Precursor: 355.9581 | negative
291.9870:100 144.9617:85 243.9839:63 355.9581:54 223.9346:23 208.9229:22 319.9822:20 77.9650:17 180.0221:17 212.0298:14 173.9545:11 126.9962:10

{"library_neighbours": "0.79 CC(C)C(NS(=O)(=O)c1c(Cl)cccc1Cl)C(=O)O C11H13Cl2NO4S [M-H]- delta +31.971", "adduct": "[M-H]-", "formula": "C11H13Cl2NO4S2", "groups": "carboxylic acid; sulfonamide; thioether; benzene ring; aryl chloride", "smiles": "CSCCC(NS(=O)(=O)c1c(Cl)cccc1Cl)C(=O)O", "instrument": "Bruker timsTOF Pro 2", "collision_energy": "stepped 20/40/60 eV", "ccs": "168.0"}
